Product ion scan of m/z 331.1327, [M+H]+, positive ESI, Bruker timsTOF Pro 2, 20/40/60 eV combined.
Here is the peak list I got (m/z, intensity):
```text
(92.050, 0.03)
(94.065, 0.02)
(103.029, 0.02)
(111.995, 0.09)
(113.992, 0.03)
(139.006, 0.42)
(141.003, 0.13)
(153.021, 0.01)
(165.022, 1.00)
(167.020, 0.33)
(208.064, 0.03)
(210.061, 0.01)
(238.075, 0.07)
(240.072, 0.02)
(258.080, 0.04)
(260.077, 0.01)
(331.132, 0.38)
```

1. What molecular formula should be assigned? C17H19ClN4O
2. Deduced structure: OCCCN(Cc1cccnc1)Cc1cn2cc(Cl)ccc2n1
3. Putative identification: 3-[({6-chloroimidazo[1,2-a]pyridin-2-yl}methyl)[(pyridin-3-yl)methyl]amino]propan-1-ol
